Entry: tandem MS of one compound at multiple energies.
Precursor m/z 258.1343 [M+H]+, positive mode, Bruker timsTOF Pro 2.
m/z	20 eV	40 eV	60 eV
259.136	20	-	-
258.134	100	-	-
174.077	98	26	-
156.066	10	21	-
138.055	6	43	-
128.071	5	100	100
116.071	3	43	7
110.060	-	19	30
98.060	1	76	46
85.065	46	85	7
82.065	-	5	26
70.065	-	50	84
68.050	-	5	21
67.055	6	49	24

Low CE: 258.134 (C12H20NO5+) most intense. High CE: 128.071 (C6H10NO2+) most intense.
{"fragments": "174.077 C7H12NO4+; 156.066 C7H10NO3+; 138.055 C7H8NO2+; 128.071 C6H10NO2+; 116.071 C5H10NO2+; 110.060 C6H8NO+; 98.060 C5H8NO+; 85.065 C5H9O+", "formula": "C12H19NO5", "name": "1-{2-[(oxolan-2-yl)methoxy]acetyl}pyrrolidine-3-carboxylic acid", "smiles": "O=C(O)C1CCN(C(=O)COCC2CCCO2)C1"}
